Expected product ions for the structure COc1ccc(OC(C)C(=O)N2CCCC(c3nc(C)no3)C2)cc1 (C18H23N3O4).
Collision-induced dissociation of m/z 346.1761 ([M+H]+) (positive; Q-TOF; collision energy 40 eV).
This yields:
dominant [30-100%]: 91.054 [C7H7+] 119.050 [C8H7O+] 124.059 139.087 [C7H11N2O+] 151.076 [C9H11O2+] 166.099 [C8H12N3O+] 168.114 [C8H14N3O+]
Ion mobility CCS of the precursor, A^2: 177.7
